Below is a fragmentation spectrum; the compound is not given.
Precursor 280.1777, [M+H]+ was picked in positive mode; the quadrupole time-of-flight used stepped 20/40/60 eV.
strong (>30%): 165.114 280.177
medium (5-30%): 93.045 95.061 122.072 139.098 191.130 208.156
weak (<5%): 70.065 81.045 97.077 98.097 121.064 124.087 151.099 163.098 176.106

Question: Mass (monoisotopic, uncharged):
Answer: 279.1695
Question: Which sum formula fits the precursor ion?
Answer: C13H22N5O2+
Question: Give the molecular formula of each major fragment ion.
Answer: 191.130 C10H15N4+, 165.114 C8H13N4+, 139.098 C6H11N4+, 122.072 C6H8N3+, 93.045 C5H5N2+
Question: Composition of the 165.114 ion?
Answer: C8H13N4+
Question: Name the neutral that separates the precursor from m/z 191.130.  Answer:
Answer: C3H7NO2
Question: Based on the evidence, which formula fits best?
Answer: C13H21N5O2
Question: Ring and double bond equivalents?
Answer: 6
Question: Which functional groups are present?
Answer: carboxylic acid, tertiary amine, aniline nitrogen, piperazine, pyrimidine
Question: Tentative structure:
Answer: CC(C(=O)O)N1CCN(c2ccnc(N(C)C)n2)CC1
